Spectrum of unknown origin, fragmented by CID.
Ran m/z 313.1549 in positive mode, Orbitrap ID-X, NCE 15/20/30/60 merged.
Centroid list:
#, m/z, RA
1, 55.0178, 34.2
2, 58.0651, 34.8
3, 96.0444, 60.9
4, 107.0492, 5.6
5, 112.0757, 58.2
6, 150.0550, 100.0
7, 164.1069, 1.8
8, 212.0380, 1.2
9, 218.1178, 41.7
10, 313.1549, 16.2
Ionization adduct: [M+H]+
Give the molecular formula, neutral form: C18H20N2O3
Structure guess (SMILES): CC1CN(C(=O)CCn2ccccc2=O)Cc2ccccc2O1
